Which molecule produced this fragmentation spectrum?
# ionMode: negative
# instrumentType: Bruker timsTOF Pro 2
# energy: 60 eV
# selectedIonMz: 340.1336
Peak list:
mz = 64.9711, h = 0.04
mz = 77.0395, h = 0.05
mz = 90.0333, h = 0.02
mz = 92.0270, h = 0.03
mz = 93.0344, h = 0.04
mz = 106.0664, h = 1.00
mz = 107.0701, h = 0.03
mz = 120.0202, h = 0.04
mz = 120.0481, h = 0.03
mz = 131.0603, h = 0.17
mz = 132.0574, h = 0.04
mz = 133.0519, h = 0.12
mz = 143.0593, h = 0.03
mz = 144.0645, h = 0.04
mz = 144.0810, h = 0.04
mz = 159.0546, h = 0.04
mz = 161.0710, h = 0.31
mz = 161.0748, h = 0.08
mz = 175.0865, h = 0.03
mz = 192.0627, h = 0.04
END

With [M-H]- as the ion type, we get M = 340.1336 + 1.0073 = 341.1409.
Got 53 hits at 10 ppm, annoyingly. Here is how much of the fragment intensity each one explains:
C15H23N3O4S -0.1 ppm, 98%
C13H17F2N7O2 -0.9 ppm, 98%
C15H20FN3O5 +6.4 ppm, 96%
C13H17F2N7O2 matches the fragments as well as C15H23N3O4S; still, the formula is C15H23N3O4S (-0.1 ppm, RDBE 6).
Identify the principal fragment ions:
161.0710 C9H9N2O-, loss of C6H13NO3S
159.0546 C9H7N2O-, loss of C6H15NO3S
131.0603 C8H7N2-, loss of C7H15NO4S
106.0664 C7H8N-, loss of C8H14N2O4S
93.0344 C6H5O-, loss of C9H17N3O3S
77.0395 C6H5-, loss of C9H17N3O4S
64.9711 HO2S-, loss of C15H21N3O2
Observed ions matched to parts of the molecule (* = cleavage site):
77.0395 *c1ccc(*)cc1
Best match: CNS(=O)(=O)c1ccc(C(=O)NCCN2CCOC(C)C2)cc1 [C15H23N3O4S]
Stereo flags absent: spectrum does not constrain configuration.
